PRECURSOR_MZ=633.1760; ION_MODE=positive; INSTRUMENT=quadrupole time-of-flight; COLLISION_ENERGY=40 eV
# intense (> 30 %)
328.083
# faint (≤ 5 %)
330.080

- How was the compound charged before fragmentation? [2M+Na]+
- Neutral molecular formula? C15H16ClN3O2
